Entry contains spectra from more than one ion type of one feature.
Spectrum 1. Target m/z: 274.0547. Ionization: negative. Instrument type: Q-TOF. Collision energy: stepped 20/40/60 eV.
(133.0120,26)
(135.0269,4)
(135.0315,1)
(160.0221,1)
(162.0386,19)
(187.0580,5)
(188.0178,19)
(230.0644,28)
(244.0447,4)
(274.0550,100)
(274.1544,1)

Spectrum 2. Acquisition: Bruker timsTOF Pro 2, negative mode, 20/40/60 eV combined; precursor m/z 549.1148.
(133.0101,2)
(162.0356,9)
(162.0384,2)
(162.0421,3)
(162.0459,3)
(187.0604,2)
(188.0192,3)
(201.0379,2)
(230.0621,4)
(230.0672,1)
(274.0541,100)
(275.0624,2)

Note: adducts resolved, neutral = 275.0620 from 274.0547 as [M-H]-, 275.0610 from 549.1148 as [2M-H]-.
Formula	C14H13NO3S
Fragments	from the [M-H]- precursor, 230.0644 C13H12NOS-, 188.0178 C10H6NOS-, 187.0580 C12H11S-, 162.0386 C9H8NS-, 133.0120 C8H5S-
Smiles	O=C(O)C1CC(=O)N(Cc2csc3ccccc23)C1
